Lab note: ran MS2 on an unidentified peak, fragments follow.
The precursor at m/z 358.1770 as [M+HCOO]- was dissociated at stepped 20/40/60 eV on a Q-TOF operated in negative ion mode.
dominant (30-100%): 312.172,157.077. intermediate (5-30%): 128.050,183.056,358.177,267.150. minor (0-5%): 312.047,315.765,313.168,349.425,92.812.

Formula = C18H23N3O2
Name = 3-[1-(oxolan-2-yl)propyl]-1-[(quinolin-6-yl)methyl]urea
Smiles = CCC(NC(=O)NCc1ccc2ncccc2c1)C1CCCO1
